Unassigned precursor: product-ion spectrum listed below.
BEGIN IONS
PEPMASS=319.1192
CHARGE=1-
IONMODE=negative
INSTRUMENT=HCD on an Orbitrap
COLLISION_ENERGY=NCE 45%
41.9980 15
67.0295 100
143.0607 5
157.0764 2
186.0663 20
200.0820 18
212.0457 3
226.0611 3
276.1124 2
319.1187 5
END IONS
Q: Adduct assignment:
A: [M-H]-
Q: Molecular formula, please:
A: C18H16N4O2
Q: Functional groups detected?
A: amide; benzene ring; imidazole
Q: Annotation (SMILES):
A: Cc1ccc(NC(=O)c2[nH]cnc2C(=O)Nc2ccccc2)cc1
